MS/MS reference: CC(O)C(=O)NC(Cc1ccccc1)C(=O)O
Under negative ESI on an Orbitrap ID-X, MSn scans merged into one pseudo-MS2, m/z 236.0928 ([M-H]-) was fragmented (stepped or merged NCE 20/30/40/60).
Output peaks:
[41.0028, 2]; [41.9980, 2]; [43.0184, 4]; [44.0137, 3]; [72.0089, 4]; [88.0398, 100]; [91.0548, 10]; [103.0553, 10]; [147.0449, 16]; [164.0713, 11]; [192.1023, 3]; [236.0920, 92]
